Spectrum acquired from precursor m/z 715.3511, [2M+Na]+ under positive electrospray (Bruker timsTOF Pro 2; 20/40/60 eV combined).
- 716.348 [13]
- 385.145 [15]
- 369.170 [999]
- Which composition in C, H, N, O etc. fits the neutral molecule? C18H23FN4O2
- Fragment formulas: 369.170 C18H23FN4NaO2+
